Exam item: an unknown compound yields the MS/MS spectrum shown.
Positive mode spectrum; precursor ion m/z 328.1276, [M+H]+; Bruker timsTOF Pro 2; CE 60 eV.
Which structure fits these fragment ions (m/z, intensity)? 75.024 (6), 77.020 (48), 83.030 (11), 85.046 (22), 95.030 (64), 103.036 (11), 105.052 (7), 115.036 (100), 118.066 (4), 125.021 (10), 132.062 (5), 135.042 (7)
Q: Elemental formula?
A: C15H16F3N3O2
Q: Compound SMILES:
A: Cc1ccc(-c2noc(N3CCC(O)(C(F)(F)F)CC3)n2)cc1
